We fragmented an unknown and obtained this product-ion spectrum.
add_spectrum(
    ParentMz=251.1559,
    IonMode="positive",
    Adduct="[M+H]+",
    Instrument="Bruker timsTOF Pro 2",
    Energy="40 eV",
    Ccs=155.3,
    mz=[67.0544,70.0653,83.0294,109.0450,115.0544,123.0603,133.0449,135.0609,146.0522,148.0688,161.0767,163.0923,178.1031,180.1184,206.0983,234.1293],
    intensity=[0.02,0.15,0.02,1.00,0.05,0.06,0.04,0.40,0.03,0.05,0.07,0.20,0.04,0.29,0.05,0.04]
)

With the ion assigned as [M+H]+, the free molecule has mass 251.1559 - 1.0073 = 250.1486.
Neutral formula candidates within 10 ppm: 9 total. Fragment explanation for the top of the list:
C14H19FN2O +1.9 ppm, 99%
C17H18N2 +6.5 ppm, 11%
C14H22N2S -7.0 ppm, 9%
C7H16F2N8 +8.1 ppm, 56%
C9H22N4O2S +9.1 ppm, 20%
Highest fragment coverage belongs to C14H19FN2O, which deviates by +1.9 ppm and has RDBE 6.
Fragment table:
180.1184 C11H15FN+, loss of C3H5NO
163.0923 C11H12F+, loss of C3H8N2O
135.0609 C9H8F+, loss of C5H12N2O
109.0450 C7H6F+, loss of C7H14N2O; fluorobenzyl
70.0653 C4H8N+, loss of C10H12FNO; pyrrolinium (proline/pyrrolidine immonium)
Candidate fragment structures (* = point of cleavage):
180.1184 *N1CCCC1Cc1cccc(F)c1
163.0923 *CCCC(*)Cc1cccc(F)c1
135.0609 *CC(*)Cc1cccc(F)c1
109.0450 *Cc1cccc(F)c1
Note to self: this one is NCCC(=O)N1CCCC1Cc1cccc(F)c1, C14H19FN2O.
